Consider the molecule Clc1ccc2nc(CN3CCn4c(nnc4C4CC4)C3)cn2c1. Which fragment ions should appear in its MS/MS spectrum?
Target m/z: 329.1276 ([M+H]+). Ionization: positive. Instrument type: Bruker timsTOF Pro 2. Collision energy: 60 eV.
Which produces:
m/z: 139.006; 165.022; 149.083; 111.995; 163.098; 136.087; 164.105; 122.072; 135.067; 109.063; 107.061; 68.050; 103.029; 137.086; 110.072; 95.061; 167.037
height: 1.00; 0.58; 0.31; 0.30; 0.21; 0.16; 0.16; 0.15; 0.09; 0.08; 0.06; 0.06; 0.04; 0.04; 0.04; 0.03; 0.03
